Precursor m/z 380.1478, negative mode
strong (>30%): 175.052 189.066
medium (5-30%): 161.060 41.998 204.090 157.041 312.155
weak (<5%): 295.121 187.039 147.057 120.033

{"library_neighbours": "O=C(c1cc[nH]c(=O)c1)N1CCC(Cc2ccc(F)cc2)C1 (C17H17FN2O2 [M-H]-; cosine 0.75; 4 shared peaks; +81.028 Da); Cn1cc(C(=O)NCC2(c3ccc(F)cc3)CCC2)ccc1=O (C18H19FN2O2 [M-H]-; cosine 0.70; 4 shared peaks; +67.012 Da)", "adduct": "[M-H]-", "formula": "C18H19N7O3", "rdbe": "13", "smiles": "COc1ccc(NC(=O)NCc2cccc(C(N)=O)c2)cc1-n1nnnc1C", "instrument": "Orbitrap ID-X", "collision_energy": "NCE 30"}
